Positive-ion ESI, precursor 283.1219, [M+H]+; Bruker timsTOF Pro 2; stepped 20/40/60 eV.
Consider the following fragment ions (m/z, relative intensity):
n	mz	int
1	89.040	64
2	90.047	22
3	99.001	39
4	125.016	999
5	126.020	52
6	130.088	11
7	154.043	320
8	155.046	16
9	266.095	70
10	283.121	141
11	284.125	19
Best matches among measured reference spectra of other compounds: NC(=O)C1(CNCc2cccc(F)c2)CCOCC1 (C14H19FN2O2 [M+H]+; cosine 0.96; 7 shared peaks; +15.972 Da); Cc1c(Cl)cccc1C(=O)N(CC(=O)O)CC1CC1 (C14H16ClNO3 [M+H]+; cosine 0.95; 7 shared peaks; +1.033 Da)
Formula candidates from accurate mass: C12H18N4O2S (-1.5 ppm), C7H19ClN8S (+1.5 ppm), C14H19ClN2O2 (+4.0 ppm), C9H19FN4O3S (-5.6 ppm), C7H16ClFN8O (+9.4 ppm); 26 CHNOPSFCl formulas within 10 ppm
What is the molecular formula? C14H19ClN2O2
Signature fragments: 125.016 = chlorobenzyl
Molecular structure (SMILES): NC(=O)C1(CNCc2ccc(Cl)cc2)CCOCC1
Which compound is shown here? 4-({[(4-chlorophenyl)methyl]amino}methyl)oxane-4-carboxamide
